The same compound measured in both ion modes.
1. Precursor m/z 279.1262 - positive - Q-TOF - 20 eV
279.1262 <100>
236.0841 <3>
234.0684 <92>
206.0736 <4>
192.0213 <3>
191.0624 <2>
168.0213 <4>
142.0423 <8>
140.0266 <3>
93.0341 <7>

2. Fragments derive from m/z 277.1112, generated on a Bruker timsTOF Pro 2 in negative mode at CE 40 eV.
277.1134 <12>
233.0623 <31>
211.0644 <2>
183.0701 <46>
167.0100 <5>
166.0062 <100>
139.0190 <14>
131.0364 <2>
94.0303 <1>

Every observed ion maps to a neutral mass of 278.1189 from 279.1262 as [M+H]+, 278.1185 from 277.1112 as [M-H]-.
Q: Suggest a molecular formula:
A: C15H19ClN2O
Q: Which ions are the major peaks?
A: from the [M+H]+ precursor, 234.0684 C13H13ClNO+; 206.0736 C12H13ClN+; 168.0213 C8H7ClNO+; 142.0423 C7H9ClN+; 93.0341 C6H5O+
Q: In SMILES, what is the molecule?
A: CN(C)Cc1cc(NC(=O)C2CC=CC2)ccc1Cl
